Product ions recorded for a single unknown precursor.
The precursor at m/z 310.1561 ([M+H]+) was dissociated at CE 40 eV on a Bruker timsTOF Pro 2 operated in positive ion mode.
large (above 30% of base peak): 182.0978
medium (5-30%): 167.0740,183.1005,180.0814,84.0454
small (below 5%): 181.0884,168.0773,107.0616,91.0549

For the [M+H]+ case the neutral comes to 310.1561 - 1.0073 = 309.1488 Da.
Mass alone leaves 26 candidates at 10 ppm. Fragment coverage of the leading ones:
C18H19N3O2 +3.5 ppm, 100%
C13H17F2N7 -8.2 ppm, 100%
C11H16FN9O +8.5 ppm, 100%
Tied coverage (C18H19N3O2 / C13H17F2N7). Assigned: C18H19N3O2 | +3.5 ppm | RDBE 11
Which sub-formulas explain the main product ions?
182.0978 C13H12N+, loss of C5H8N2O2
180.0814 C13H10N+, loss of C5H10N2O2
167.0740 C12H9N+, loss of C6H11N2O2
84.0454 C4H6NO+, loss of C14H14N2O
Interpreted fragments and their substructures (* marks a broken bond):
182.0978 *C(Cc1ccccc1)c1ccccn1
180.0814 *C(Cc1ccccc1)c1ccccn1
84.0454 *C1CCC(=O)N1
Result: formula C18H19N3O2, SMILES O=C1CCC(C(=O)NC(Cc2ccccc2)c2ccccn2)N1
